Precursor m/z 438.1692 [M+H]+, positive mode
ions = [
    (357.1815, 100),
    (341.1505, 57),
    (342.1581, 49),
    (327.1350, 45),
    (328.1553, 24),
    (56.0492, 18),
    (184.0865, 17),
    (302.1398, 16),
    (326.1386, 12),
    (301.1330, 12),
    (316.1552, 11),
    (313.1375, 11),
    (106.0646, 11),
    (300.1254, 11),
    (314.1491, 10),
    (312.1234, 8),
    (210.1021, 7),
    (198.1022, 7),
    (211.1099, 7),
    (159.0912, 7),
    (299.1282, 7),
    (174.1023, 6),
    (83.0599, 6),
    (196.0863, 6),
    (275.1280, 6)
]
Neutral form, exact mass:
437.1634
Give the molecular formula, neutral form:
C21H23N7O2S
Which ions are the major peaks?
357.1815 C21H21N6+, 342.1581 C20H18N6+, 341.1505 C20H17N6+, 174.1023 C10H12N3+, 159.0912 C10H11N2+, 106.0646 C7H8N+
Anyone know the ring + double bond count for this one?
14
Substructures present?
aniline nitrogen, sulfonamide, benzene ring, pyrazole, pyrimidine
Structure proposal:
c1(Nc2nccc(N(C)c3ccc4c(C)n(C)nc4c3)n2)ccc(C)c(S(N)(=O)=O)c1
What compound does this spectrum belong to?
Pazopanib
Which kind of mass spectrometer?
Orbitrap ID-X
Which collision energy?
60% (normalized)
